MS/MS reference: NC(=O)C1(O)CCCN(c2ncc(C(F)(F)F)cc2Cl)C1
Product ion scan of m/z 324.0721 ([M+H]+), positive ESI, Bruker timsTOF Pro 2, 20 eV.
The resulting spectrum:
{"mzs": [209.009,263.057,279.051,306.063,307.046,324.073], "intensities": [5,6,100,4,9,62]}
Collision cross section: 163.2
